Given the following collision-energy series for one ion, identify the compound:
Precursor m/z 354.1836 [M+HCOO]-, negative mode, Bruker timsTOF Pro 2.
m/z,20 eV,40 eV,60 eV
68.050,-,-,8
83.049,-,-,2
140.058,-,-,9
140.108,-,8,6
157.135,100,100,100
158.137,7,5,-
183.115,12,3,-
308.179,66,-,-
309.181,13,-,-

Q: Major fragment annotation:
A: 308.179 C16H23FN3O2-, 157.135 C8H17N2O-
Q: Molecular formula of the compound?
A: C16H24FN3O2
Q: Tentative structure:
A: CCCNC(=O)C(CCC)NC(=O)NCc1ccc(F)cc1
Q: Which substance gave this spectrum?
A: 2-({[(4-fluorophenyl)methyl]carbamoyl}amino)-N-propylpentanamide
